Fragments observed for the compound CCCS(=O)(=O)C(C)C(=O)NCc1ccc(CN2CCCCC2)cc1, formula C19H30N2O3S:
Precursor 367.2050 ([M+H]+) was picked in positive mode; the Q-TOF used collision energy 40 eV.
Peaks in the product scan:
      Peak        质荷比       相对强度         归属
         1    104.063          3      C8H8+
         2    117.071          6      C9H9+
         3    118.066          3     C8H8N+
         4    118.079         11     C9H10+
         5    119.074         12     C8H9N+
         6    120.058          8
         7    131.086          7    C10H11+
         8    132.092          5    C10H12+
         9    146.098          4   C10H12N+
        10    147.105          2   C10H13N+
        11    157.089          2   C11H11N+
        12    158.073          3   C11H10O+
        13    160.076          2  C10H10NO+
        14    174.092          7  C11H12NO+
        15    175.100        100  C11H13NO+
